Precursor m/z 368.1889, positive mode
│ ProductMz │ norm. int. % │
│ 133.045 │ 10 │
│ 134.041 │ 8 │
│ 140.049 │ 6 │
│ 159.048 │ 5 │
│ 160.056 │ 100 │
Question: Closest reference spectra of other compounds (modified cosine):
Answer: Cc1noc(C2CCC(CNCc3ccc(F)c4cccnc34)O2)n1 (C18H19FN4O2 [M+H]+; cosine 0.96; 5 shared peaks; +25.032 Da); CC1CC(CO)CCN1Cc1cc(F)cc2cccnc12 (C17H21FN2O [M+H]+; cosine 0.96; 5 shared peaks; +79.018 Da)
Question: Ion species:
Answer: [M+H]+
Question: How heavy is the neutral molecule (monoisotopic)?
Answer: 367.1808
Question: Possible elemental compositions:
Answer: C14H30ClN5O2S (+2.0 ppm), C20H22FN5O (+2.1 ppm), C12H26FN7O3S (+3.9 ppm), C11H25F4N5O4 (-7.2 ppm); 48 CHNOPSFCl formulas within 10 ppm
Question: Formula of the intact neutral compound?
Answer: C20H22FN5O
Question: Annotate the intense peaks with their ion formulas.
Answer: 160.056 C10H7FN+; 159.048 C10H6FN+; 140.049 C10H6N+
Question: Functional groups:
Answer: lactam; secondary amine; benzene ring; pyridine; pyrazole; aryl fluoride
Question: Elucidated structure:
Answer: Cn1cc(C2C(CNCc3ccc(F)c4cccnc34)CC(=O)N2C)cn1
Question: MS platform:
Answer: Bruker timsTOF Pro 2
Question: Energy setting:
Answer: 60 eV
Question: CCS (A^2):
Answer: 187.0
